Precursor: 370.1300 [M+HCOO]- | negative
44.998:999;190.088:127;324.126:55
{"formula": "C19H19NO4", "fragments": "324.126 C19H18NO4-, 190.088 C11H12NO2-", "smiles": "Cc1cccc(CC(=O)NCC(O)c2ccc(-c3ccco3)o2)c1", "instrument": "Orbitrap ID-X", "collision_energy": "NCE 20%"}
